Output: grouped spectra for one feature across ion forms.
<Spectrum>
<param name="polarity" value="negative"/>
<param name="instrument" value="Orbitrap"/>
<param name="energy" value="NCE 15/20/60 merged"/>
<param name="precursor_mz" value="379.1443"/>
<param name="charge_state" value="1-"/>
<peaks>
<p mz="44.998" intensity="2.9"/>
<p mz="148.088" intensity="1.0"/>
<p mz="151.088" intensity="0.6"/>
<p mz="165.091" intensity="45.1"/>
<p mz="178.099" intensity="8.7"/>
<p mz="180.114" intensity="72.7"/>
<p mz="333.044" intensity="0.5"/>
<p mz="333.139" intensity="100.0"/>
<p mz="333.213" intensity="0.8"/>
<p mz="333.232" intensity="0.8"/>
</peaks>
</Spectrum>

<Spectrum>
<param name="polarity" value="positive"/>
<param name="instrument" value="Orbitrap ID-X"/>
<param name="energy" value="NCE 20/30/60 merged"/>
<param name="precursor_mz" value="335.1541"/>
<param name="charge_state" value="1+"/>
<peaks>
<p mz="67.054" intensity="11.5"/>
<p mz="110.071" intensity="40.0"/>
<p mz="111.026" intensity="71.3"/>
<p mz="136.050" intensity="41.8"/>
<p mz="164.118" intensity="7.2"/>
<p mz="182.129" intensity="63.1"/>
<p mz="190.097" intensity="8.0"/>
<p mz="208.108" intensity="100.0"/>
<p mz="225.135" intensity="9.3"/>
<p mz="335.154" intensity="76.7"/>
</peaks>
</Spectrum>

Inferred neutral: 334.1461 from 379.1443 as [M+HCOO]-, 334.1468 from 335.1541 as [M+H]+
Neutral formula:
C16H22N4O2S
Q: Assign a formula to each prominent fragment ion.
from the [M+H]+ precursor, 208.108 C10H14N3O2+; 182.129 C9H16N3O+; 136.050 C6H6N3O+; 111.026 C6H7S+; 110.071 C5H8N3+
Give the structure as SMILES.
CC(NC(=O)Nc1cc(C2CCCOC2)nn1C)c1cccs1
